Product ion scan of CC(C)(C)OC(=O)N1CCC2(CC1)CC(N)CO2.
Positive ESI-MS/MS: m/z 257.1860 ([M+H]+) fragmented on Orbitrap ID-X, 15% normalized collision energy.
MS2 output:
Peak m/z,Intensity,Ion
60.0441,92,C2H6NO+
98.0960,13,C6H12N+
157.1332,100,C8H17N2O+
201.1231,54,C9H17N2O3+
